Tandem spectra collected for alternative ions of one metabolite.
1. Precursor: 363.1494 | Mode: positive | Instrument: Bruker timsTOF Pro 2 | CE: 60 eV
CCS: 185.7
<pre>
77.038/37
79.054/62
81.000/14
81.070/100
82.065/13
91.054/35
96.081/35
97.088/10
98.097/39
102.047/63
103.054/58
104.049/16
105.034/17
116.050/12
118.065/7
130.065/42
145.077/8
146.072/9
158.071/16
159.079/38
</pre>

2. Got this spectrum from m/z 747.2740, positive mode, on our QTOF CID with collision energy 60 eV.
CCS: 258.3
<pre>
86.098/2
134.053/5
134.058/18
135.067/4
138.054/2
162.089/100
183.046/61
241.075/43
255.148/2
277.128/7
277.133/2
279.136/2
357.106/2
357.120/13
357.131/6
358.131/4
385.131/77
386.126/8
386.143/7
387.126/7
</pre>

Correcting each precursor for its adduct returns 362.1421 from 363.1494 as [M+H]+, 362.1424 from 747.2740 as [2M+Na]+.
From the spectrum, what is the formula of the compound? C17H22N4O3S
MS2 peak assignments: from the [2M+Na]+ precursor, 241.075 C9H13N4O2S+; 183.046 C7H12NaO2S+; 162.089 C8H13NNaO+; 135.067 C6H7N4+; 134.058 C6H9NNaO+
Molecular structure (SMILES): CS(=O)(=O)C1CCCCC1NC(=O)Cn1cc(-c2ccccc2)nn1
